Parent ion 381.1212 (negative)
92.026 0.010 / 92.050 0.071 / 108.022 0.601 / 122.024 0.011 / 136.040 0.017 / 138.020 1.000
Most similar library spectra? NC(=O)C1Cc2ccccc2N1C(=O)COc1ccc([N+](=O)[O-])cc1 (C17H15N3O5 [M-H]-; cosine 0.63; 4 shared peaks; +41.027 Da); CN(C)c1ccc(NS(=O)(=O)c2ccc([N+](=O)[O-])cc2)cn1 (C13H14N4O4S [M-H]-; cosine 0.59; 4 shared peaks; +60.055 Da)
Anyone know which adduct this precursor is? [M-H]-
Neutral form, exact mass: 382.1277
Formula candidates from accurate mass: C19H18N4O5 (+2.0 ppm), C18H23ClN2O5 (-2.8 ppm), C21H25Cl2FO (+4.8 ppm), C16H19F5N2O3 (-8.1 ppm); 137 CHNOPSFCl formulas within 10 ppm
Determine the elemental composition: C19H18N4O5
Major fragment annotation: 138.020 C6H4NO3-, 92.050 C6H6N-
How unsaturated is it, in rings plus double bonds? 13
Structure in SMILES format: Cc1c(NC(=O)COc2ccc([N+](=O)[O-])cc2)c(=O)n(-c2ccccc2)n1C
MS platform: Bruker timsTOF Pro 2
Collision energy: 60 eV
Collision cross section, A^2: 196.6
